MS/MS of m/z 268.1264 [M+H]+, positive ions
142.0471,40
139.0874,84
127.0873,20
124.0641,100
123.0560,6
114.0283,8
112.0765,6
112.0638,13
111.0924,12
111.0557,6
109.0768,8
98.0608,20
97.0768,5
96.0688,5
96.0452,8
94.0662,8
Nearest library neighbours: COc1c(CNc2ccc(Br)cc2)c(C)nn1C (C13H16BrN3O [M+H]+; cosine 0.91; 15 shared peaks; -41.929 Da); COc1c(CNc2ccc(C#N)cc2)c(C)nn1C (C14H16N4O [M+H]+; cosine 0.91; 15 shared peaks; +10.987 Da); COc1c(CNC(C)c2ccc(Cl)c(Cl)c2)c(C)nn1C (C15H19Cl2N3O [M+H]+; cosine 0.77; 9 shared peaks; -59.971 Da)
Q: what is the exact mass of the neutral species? 267.1183
Formula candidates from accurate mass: C13H15F2N3O (+3.0 ppm), C11H20F2NO2P (-3.2 ppm), C13H18FN3S (-5.3 ppm), C10H22ClN3OS (+7.2 ppm); 15 CHNOPSFCl formulas within 10 ppm
What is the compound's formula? C13H15F2N3O
Proposed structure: COc1c(CNc2ccc(F)c(F)c2)c(C)nn1C
Instrument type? Bruker timsTOF Pro 2
Energy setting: 40 eV
Collision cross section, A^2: 159.7
